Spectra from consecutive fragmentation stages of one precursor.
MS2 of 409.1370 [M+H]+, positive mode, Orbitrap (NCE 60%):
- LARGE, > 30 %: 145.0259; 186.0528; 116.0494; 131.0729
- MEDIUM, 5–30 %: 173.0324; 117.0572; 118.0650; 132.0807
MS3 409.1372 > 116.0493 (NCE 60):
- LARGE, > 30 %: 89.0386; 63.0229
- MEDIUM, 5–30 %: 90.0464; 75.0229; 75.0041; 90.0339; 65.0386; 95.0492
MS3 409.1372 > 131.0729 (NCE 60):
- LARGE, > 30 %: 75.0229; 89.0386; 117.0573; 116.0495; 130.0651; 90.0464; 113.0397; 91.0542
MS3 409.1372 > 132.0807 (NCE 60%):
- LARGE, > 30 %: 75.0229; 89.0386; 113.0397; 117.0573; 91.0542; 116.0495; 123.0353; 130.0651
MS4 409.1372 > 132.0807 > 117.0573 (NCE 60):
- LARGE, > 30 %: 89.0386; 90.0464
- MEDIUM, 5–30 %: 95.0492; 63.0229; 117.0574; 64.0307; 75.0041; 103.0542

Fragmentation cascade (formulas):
C20H20F3N2O4+ -(C12H14F3NO4)-> C8H6N+
C20H20F3N2O4+ -(C11H11F3NO4)-> C9H9N+
C20H20F3N2O4+ -(C11H10F3NO4)-> C9H10N+ -(CH3)-> C8H7N+
Neutral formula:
C20H19F3N2O4
Common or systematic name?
Trifloxystrobin
Propose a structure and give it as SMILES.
CON=C(C(=O)OC)c1ccccc1CON=C(C)c1cccc(C(F)(F)F)c1
